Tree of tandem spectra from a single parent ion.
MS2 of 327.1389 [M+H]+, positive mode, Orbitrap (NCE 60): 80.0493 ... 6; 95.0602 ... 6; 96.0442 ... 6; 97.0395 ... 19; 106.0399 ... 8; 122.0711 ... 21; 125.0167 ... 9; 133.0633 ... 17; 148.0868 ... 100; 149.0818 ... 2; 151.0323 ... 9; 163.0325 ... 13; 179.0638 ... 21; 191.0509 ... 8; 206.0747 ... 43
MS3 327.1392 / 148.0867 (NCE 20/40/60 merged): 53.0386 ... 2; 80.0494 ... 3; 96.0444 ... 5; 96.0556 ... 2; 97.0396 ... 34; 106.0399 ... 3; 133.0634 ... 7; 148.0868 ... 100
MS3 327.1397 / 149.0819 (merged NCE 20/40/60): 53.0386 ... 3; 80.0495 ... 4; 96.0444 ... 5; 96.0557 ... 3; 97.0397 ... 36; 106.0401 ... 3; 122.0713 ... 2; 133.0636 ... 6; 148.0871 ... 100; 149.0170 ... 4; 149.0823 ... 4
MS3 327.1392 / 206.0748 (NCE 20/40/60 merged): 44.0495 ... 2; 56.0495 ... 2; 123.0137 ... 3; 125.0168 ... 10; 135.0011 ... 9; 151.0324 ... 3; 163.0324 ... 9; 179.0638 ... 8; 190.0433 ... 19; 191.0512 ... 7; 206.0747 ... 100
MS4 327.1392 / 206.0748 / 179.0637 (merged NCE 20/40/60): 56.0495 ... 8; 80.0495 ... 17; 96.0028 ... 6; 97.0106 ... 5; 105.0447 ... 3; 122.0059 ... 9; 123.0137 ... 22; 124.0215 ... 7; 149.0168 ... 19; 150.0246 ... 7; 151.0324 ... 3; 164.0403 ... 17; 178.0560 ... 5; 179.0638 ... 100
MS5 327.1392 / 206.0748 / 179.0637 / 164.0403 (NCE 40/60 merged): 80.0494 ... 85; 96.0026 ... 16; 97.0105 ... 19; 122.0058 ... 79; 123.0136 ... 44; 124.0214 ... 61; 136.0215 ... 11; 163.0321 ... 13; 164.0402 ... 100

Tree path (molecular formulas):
C16H19N6S+, minus C8H9N3S gives C8H10N3+
C16H19N6S+, minus C9H10N2S gives C7H9N4+
C16H19N6S+, minus C6H7N3 gives C10H12N3S+, minus CHN gives C9H11N2S+, minus CH3 gives C8H8N2S+
1. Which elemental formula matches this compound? C16H18N6S
2. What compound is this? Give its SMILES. CCc1nc(N2CCN(c3ncccn3)CC2)c2ccsc2n1
